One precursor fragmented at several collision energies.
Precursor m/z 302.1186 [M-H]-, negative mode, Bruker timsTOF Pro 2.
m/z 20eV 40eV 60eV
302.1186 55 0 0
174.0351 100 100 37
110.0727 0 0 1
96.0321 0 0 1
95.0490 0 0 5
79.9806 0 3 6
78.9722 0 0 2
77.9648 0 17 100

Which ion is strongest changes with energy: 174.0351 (C5H8N3O2S-) at the low end, 77.9648 (NO2S-) at the high end.
- Identify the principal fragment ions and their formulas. 174.0351 C5H8N3O2S-; 77.9648 NO2S-
- Formula: C12H21N3O4S
- What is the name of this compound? 3-(1,4-dimethyl-1H-pyrazole-5-sulfonamido)-4,4-dimethylpentanoic acid
- Any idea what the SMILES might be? Cc1cnn(C)c1S(=O)(=O)NC(CC(=O)O)C(C)(C)C
